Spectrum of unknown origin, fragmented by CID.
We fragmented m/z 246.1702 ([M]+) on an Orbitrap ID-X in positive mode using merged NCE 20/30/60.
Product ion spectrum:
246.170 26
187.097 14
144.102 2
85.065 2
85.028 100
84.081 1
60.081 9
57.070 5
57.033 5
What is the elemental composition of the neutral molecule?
C12H24NO4+
Molecule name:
Valerylcarnitine
Structure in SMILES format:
CCCCC(=O)OC(CC(=O)O)C[N+](C)(C)C
